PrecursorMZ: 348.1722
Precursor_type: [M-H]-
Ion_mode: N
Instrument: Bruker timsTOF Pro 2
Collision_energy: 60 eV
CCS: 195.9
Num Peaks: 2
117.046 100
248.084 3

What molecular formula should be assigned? C21H23N3O2
What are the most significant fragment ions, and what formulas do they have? 248.084 C15H10N3O-; 117.046 C7H5N2-
Assigned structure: c1cc(Cn2cnc3ccccc32)cc(NC(=O)C2(COCC)CC2)c1
